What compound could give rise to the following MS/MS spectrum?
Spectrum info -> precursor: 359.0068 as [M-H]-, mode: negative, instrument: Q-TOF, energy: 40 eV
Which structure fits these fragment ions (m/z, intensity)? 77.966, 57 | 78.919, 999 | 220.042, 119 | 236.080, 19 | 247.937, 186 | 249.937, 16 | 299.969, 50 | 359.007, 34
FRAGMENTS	299.969 C11H11BrNO2S-; 220.042 C11H10NO2S-; 78.919 Br-; 77.966 NO2S-
DIAGNOSTIC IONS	78.919 = bromide
FORMULA	C13H17BrN2O3S
SMILES	Cc1cccc(S(=O)(=O)NC2(CC(N)=O)CCC2)c1Br
